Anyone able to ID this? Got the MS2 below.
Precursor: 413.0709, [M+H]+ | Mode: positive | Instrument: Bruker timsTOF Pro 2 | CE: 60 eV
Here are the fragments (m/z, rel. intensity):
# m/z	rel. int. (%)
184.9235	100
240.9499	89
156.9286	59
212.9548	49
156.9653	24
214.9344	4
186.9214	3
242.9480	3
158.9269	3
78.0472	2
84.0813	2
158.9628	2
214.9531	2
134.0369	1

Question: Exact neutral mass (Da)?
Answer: 412.0634
Question: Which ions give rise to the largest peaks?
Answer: 240.9499 C9H6BrO3+, 184.9235 C6H2BrO2+, 156.9286 C5H2BrO+
Question: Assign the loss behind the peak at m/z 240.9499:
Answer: C8H16N2O2
Question: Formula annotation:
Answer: C17H21BrN2O5
Question: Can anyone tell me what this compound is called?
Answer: ethyl 4-(8-bromo-2,3-dihydro-1,4-benzodioxine-6-amido)piperidine-1-carboxylate
Question: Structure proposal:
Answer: CCOC(=O)N1CCC(NC(=O)c2cc(Br)c3c(c2)OCCO3)CC1
